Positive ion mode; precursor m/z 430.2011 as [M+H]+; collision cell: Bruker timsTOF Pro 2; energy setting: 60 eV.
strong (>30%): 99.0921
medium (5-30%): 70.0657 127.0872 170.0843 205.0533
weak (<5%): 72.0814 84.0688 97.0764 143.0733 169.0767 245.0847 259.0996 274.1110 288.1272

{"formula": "C22H28ClN5O2", "smiles": "CN1CCN(CC(=O)N2Cc3cnn(-c4ccccc4Cl)c3CC(C)(C)C2)CC1=O"}
